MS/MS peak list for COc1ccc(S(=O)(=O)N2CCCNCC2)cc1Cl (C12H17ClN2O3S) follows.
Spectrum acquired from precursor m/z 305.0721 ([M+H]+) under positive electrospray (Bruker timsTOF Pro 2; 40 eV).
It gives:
>30%:
99.0926	141.0110
5-30%:
68.0498	70.0656	77.0389	85.0765	111.0002	125.9872	157.0060	204.9727
